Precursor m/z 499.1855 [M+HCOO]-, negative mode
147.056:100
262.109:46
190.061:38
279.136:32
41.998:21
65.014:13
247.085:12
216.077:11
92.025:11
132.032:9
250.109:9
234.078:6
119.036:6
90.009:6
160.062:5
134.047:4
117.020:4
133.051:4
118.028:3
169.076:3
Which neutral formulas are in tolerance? C28H29ClF2O (-0.4 ppm), C20H31Cl2F3N4 (-1.1 ppm), C24H22N8O2 (+1.6 ppm); 109 CHNOPSFCl formulas within 5 ppm
Molecular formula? C24H22N8O2
For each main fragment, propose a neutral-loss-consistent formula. 190.061 C9H8N3O2-; 147.056 C8H7N2O-; 41.998 CNO-
Groups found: amide, aniline nitrogen, benzene ring, imidazole, pyrazole, pyrimidine
Structure, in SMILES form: Cn1c(=O)[nH]c2ccc(C(=O)NCCC3CN(c4ncnc5[nH]ncc45)c4ccccc43)cc21
MS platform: Orbitrap ID-X
Which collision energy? 60% (normalized)
